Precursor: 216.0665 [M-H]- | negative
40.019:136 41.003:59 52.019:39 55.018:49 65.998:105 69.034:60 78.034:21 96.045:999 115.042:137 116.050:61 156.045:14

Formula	C12H11NO3
Smiles	CCc1onc(-c2ccccc2)c1C(=O)O
Instrument	Orbitrap ID-X
Collision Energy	60% (normalized)
